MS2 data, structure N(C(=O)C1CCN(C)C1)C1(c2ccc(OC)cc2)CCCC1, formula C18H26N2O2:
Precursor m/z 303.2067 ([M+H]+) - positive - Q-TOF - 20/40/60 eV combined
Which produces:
77.039: 0.03 C6H5+
82.065: 0.03 C5H8N+
84.081: 0.15 C5H10N+
91.054: 0.07 C7H7+
112.076: 0.21 C6H10NO+
121.065: 1.00 C8H9O+
129.103: 0.69 C6H13N2O+
134.073: 0.04 C9H10O+
175.112: 0.93 C12H15O+
303.207: 0.62 C18H27N2O2+
CCS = 179.4
